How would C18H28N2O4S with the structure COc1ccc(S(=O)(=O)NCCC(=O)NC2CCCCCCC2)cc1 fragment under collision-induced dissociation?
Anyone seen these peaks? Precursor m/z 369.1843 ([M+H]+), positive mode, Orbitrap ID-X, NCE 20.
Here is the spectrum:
200.0375 (999)
259.0746 (641)
242.0482 (508)
171.0110 (425)
369.1831 (151)
151.0170 (129)
71.0602 (127)
111.1166 (109)
155.0160 (103)
69.0697 (98)
260.0587 (92)
128.1432 (82)
